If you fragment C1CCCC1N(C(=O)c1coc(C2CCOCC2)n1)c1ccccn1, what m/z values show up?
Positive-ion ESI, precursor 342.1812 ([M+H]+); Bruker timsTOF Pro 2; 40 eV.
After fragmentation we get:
strong (>30%): 180.066 162.067
medium (5-30%): 274.119 256.109 198.076 179.082 152.071 150.055 135.056 134.061 124.076 122.061 106.066 96.082 94.066 78.035
CCS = 185.3
